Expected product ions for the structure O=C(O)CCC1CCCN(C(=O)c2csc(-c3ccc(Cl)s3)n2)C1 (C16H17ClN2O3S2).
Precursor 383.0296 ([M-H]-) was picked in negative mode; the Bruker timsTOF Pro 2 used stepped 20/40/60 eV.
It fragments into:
+++ > 30 % | 196.0795 / 347.0523 [C16H15N2O3S2-] / 383.0301 [C16H16ClN2O3S2-]
++ 5–30 % | 183.0127 / 199.9397 [C7H3ClNS2-] / 287.0856 / 287.1002
+ ≤ 5 % | 169.0409
CCS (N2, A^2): 198.4
